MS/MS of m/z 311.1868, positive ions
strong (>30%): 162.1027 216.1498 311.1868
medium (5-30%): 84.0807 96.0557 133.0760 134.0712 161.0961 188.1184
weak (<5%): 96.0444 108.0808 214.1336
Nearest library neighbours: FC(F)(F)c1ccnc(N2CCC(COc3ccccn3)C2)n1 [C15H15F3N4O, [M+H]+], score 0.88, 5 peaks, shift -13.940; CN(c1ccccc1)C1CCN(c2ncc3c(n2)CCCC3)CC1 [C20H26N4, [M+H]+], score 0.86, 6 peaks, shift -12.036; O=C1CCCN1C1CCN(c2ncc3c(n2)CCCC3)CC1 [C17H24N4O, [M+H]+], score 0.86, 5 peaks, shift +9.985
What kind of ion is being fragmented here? [M+H]+
Candidate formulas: C18H22N4O (+0.5 ppm), C18H30S2 (+2.0 ppm), C13H22F4N4 (+4.7 ppm), C16H27N2O2P (-4.8 ppm); 11 CHNOPSFCl formulas within 5 ppm
Give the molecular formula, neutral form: C18H22N4O
In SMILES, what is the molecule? Cc1cc(N2CCC(COc3ccccn3)C2)nc(C2CC2)n1
Identity: 2-cyclopropyl-4-methyl-6-{3-[(pyridin-2-yloxy)methyl]pyrrolidin-1-yl}pyrimidine
Which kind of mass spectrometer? Orbitrap ID-X
Collision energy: 45% (normalized)
